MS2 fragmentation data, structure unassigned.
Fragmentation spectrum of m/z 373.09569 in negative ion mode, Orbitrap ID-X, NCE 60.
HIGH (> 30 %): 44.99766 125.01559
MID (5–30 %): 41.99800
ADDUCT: [M+HCOO]-
PRECURSOR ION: C19H18ClN2O4-
FRAGMENTS: 41.99800 CNO-
DIAGNOSTIC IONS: 41.99800 = cyanate
FORMULA: C18H17ClN2O2
SMILES: c1cc(CC(=O)NC2CC(=O)N(c3ccccc3)C2)ccc1Cl
